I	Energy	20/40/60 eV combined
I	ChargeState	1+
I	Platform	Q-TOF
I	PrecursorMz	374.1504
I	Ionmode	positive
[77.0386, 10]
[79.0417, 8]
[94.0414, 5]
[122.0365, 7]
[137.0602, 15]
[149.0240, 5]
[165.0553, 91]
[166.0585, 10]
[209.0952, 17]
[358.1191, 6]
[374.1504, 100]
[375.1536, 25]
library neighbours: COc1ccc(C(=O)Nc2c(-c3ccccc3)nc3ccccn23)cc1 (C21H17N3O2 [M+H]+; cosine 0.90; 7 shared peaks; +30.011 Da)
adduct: [M+H]+
candidate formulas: C22H19N3O3 (+1.3 ppm), C14H29ClFN3OS2 (+1.8 ppm), C10H19F4N9S (+2.9 ppm), C11H21F2N5O7 (+5.9 ppm); 91 CHNOPSFCl formulas within 10 ppm
formula: C22H19N3O3
fragments: 165.0553 C9H9O3+; 137.0602 C8H9O2+; 77.0386 C6H5+
groups: amide, methoxy, benzene ring, pyridine, imidazole
smiles: COc1ccc(C(=O)Nc2c(-c3ccccc3)nc3ccccn23)cc1OC
